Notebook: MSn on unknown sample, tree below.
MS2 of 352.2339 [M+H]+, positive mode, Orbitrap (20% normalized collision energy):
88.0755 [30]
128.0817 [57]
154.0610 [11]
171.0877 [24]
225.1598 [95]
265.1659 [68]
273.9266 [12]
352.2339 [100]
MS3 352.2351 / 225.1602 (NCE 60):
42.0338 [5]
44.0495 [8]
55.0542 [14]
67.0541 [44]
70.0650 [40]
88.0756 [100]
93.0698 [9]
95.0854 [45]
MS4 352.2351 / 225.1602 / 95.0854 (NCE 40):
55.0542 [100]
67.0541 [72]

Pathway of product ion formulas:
C17H30N5O3+, minus C5H9N3O gives C12H21N2O2+, minus C5H10N2O2 gives C7H11+
{"formula": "C17H29N5O3", "smiles": "Cc1noc(CCNC(=O)NCC2(N3CCOCC3)CCCCC2)n1"}
